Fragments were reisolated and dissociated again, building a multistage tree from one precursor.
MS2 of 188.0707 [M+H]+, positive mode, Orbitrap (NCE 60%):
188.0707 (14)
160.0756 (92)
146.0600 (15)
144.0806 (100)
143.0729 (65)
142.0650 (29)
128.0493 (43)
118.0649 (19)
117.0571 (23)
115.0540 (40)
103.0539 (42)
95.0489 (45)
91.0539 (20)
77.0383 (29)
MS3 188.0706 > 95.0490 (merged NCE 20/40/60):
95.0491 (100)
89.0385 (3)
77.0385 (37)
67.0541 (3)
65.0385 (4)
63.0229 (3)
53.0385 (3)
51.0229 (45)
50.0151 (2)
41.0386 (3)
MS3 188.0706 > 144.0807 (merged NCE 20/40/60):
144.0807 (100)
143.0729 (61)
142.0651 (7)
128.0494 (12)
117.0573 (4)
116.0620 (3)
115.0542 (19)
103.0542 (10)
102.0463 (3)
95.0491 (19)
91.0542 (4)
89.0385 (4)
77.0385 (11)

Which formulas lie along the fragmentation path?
C11H10NO2+ -(CO2)-> C10H10N+
1. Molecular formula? C11H9NO2
2. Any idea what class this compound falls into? Organoheterocyclic compounds > Quinolines and derivatives
3. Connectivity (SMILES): Cc1cc(C(=O)O)c2ccccc2n1
